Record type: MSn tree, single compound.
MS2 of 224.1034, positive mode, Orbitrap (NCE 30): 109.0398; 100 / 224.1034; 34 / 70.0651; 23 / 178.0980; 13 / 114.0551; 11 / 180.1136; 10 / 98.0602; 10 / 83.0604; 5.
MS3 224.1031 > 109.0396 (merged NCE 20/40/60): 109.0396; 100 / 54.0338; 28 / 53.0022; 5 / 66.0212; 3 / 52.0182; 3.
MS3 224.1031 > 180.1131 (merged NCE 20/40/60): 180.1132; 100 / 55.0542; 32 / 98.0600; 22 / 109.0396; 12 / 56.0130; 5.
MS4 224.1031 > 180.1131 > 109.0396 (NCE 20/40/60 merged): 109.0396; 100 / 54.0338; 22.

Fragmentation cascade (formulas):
C10H14N3O3+ -(C5H9NO2)-> C5H5N2O+
C10H14N3O3+ -(CO2)-> C9H14N3O+ -(C4H9N)-> C5H5N2O+
Adduct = [M+H]+
Formula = C10H13N3O3
Smiles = Cn1nccc1C(=O)N1CCCC1C(=O)O
